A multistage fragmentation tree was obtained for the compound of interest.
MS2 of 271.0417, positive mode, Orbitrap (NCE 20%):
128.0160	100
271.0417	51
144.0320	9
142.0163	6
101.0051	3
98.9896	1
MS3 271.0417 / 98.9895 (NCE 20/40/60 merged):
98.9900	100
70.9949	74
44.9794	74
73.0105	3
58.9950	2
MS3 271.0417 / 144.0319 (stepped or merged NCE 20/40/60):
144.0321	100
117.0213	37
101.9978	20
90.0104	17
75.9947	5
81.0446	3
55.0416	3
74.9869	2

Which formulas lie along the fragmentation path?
C10H12ClN4OS+, minus C6H9ClN4 gives C4H3OS+
C10H12ClN4OS+, minus C5H5NOS gives C5H7ClN3+
Question: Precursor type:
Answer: [M+H]+
Question: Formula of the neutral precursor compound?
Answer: C10H11ClN4OS
Question: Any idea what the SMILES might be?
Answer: COc1nscc1CN(C)c1ncncc1Cl
